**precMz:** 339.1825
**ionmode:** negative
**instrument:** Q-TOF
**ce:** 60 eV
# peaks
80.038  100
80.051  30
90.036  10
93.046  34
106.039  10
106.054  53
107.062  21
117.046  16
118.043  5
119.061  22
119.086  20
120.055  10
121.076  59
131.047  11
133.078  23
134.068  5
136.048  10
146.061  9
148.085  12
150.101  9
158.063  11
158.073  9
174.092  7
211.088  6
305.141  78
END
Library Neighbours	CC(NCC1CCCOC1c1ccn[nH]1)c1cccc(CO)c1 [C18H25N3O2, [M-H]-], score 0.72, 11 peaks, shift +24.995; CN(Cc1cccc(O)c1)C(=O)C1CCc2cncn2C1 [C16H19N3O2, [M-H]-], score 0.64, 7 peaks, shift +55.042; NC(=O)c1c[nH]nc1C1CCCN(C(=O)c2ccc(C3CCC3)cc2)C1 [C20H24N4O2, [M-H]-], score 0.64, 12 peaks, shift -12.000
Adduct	[M-H]-
Neutral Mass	340.1899
Formula	C19H24N4O2
Fragments	305.141 C18H17N4O-, 121.076 C7H9N2-, 106.054 C6H6N2-, 93.046 C5H5N2-, 80.038 C4H4N2-
Rdbe	10
Smiles	CC(C)c1ccc(C(=O)N2CCCC(c3cc(C(N)=O)[nH]n3)C2)cc1
